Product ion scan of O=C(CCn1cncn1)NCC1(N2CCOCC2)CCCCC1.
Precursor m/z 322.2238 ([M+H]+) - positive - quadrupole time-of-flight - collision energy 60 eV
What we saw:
30-100%: 88.077 [C4H10NO+] 95.086 [C7H11+]
5-30%: 72.045 [C3H6NO+] 93.070 [C7H9+] 112.112 [C7H14N+] 124.050 [C5H6N3O+]
0-5%: 70.065 [C4H8N+] 77.039 [C6H5+] 91.054 [C7H7+] 123.067 [C5H7N4+] 138.093 [C8H12NO+]
Collision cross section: 170.4
